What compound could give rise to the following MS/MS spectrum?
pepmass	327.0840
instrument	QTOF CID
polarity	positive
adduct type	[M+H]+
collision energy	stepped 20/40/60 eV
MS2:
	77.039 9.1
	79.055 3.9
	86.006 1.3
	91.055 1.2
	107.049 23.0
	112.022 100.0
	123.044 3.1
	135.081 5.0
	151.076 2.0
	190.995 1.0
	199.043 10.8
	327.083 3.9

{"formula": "C14H18N2O3S2", "smiles": "CCOc1ccc(S(=O)(=O)NC(C)c2nccs2)c(C)c1"}
